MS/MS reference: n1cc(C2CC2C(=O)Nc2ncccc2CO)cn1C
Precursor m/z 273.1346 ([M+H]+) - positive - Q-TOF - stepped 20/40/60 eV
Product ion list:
mz,intensity
107.0610,100
80.0504,34
167.0823,17
273.1354,7
121.0766,5
149.0716,4
94.0658,3
105.0452,2
78.0346,2
CCS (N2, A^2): 172.4
